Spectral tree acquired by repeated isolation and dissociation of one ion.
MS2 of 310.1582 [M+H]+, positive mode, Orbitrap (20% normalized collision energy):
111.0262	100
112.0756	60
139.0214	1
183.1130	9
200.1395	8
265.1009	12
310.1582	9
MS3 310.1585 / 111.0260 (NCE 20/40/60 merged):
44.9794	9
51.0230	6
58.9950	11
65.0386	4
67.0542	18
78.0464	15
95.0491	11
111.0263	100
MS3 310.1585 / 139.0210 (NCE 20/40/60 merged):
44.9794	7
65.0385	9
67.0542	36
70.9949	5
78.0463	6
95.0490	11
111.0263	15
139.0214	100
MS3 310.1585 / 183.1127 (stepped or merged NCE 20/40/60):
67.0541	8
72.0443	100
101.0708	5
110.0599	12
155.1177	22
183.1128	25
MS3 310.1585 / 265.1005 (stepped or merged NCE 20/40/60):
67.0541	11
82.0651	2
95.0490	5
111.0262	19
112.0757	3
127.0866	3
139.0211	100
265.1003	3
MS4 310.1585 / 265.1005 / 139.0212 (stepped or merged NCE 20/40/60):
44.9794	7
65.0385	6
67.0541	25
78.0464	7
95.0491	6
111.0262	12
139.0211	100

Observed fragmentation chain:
C15H24N3O2S+, minus C9H17N3O2 gives C6H7S+
C15H24N3O2S+, minus C8H17N3O gives C7H7OS+
C15H24N3O2S+, minus C6H9NS gives C9H15N2O2+
C15H24N3O2S+, minus C2H7N gives C13H17N2O2S+, minus C6H10N2O gives C7H7OS+
FORMULA: C15H23N3O2S
SMILES: Cc1ccc(CNC(=O)C2CCN(C(=O)N(C)C)CC2)s1
